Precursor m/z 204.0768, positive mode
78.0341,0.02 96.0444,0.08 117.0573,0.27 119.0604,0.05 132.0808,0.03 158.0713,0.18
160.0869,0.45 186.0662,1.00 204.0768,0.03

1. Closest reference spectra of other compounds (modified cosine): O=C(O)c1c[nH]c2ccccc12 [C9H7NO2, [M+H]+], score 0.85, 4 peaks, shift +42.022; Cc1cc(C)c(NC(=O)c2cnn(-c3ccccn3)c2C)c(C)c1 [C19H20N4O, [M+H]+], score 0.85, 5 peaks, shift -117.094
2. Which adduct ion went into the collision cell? [M+H]+
3. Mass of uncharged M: 203.0695
4. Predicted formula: C10H9N3O2
5. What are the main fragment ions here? 186.0662 C10H8N3O+; 160.0869 C9H10N3+; 158.0713 C9H8N3+
6. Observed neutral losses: H2O (water) to 186.0662, CO2 (carbon dioxide) to 160.0869, CH2O2 (formic acid (or H2O + CO)) to 158.0713
7. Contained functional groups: carboxylic acid, pyridine, pyrazole
8. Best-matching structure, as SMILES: Cc1cc(C(=O)O)nn1-c1ccccn1
9. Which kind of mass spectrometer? Orbitrap ID-X
10. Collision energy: NCE 30
